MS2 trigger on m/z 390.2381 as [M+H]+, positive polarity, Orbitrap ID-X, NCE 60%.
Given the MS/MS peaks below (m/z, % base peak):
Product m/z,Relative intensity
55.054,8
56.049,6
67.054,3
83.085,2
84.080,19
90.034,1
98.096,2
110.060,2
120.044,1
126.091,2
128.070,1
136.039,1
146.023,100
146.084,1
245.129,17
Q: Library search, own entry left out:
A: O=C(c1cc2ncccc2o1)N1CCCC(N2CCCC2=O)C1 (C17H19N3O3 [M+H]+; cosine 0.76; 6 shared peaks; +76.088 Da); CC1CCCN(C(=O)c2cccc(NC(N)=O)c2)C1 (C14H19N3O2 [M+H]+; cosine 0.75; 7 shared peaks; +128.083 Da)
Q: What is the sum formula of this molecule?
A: C21H31N3O4
Q: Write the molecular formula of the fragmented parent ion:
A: C21H32N3O4+
Q: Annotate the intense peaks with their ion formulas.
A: 245.129 C14H17N2O2+, 146.023 C8H4NO2+, 84.080 C5H10N+, 67.054 C5H7+, 56.049 C3H6N+, 55.054 C4H7+
Q: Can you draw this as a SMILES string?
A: O=C(Nc1ccc(C(=O)N2CCCCCC2)cc1)N1CCC(OCCO)CC1
